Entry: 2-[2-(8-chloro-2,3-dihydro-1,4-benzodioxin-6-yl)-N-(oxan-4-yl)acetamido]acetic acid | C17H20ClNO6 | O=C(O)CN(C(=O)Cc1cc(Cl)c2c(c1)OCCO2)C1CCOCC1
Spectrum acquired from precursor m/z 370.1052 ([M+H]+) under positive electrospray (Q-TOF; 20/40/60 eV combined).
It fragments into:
88.040:95 91.055:51 155.026:84 157.006:139 160.097:765 183.021:999 286.047:51 370.106:100
